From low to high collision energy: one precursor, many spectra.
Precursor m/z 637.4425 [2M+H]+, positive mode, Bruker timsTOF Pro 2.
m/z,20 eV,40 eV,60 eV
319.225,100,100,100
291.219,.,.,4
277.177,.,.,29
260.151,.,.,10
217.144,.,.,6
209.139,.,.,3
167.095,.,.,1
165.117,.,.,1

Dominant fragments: 319.225 C16H27N6O+, 277.177 C13H21N6O+. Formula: C16H26N6O. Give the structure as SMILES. CCc1nnc(N2CCC3C(C2)NC(=O)N3C(C)C)nc1CC.
